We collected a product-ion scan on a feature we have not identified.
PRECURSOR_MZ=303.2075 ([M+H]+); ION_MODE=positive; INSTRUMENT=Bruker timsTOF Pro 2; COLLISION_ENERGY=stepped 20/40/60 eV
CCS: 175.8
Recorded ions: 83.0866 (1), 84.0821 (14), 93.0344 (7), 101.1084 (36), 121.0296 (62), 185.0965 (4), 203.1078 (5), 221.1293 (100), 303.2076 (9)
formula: C18H26N2O2
groups: amide; primary amine; benzene ring; pyrrolidine
smiles: NCC1CCN(C(=O)c2ccccc2OC2CCCCC2)C1
name: 1-{1-[2-(cyclohexyloxy)benzoyl]pyrrolidin-3-yl}methanamine
